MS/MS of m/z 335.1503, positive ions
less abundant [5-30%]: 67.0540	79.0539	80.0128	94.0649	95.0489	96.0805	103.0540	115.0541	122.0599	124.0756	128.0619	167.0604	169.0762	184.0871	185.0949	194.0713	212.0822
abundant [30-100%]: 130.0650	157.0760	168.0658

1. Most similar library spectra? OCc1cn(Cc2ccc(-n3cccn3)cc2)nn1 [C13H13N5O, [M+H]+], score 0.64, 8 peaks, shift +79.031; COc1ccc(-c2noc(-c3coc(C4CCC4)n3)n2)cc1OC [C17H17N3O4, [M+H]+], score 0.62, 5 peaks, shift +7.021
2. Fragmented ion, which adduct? [M+H-H2O]+
3. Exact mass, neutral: 352.1535
4. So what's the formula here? C19H20N4O3
5. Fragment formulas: 184.0871 C11H10N3+; 157.0760 C10H9N2+; 79.0539 C6H7+
6. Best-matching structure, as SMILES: O=C(NCC(O)c1ccc(-n2cccn2)cc1)c1noc2c1CCCC2
7. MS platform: Orbitrap ID-X
8. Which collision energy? 60% (normalized)
